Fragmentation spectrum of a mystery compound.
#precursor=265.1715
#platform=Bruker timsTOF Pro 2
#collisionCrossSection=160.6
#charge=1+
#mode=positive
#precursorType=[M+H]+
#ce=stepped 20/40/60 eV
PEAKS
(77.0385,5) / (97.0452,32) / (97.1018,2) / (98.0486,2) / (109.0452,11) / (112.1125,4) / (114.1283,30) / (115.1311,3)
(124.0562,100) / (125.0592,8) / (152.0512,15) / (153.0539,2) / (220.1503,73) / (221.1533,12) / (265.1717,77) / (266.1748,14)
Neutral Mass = 264.1638
Precursor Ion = C15H22FN2O+
Fragments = 220.1503 C14H19FN+, 124.0562 C7H7FN+, 97.0452 C6H6F+
Neutral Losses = CH3NO (formamide (or NH3 + CO)) to 220.1503
Diagnostic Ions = 109.0452 = fluorobenzyl, 77.0385 = phenyl
Formula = C15H21FN2O
Rdbe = 6
Groups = amide, tertiary amine, benzene ring, piperidine, aryl fluoride
Name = 2-(3,5-dimethylpiperidin-1-yl)-2-(4-fluorophenyl)acetamide
Smiles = CC1CC(C)CN(C(C(N)=O)c2ccc(F)cc2)C1
